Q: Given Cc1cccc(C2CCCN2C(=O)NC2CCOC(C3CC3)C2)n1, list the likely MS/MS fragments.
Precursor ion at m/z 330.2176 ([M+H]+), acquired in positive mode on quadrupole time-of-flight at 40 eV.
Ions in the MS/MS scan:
70.0652, 5 (C4H8N+)
79.0543, 5 (C6H7+)
94.0655, 51 (C6H8N+)
120.0810, 3 (C8H10N+)
131.0731, 9 (C9H9N+)
132.0806, 6 (C9H10N+)
133.0887, 7 (C9H11N+)
134.0969, 30 (C9H12N+)
144.0812, 6 (C10H10N+)
146.0970, 36 (C10H12N+)
163.1234, 100 (C10H15N2+)
189.1027, 72 (C11H13N2O+)
CCS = 185.8
